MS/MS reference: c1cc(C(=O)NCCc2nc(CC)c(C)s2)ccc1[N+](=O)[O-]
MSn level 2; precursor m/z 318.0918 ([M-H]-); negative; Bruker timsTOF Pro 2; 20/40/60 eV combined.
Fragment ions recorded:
# strong [over 30%]
165.031,178.038,318.092
# medium [5 to 30%]
122.025,140.052,148.040
# weak [up to 5%]
92.026,138.038
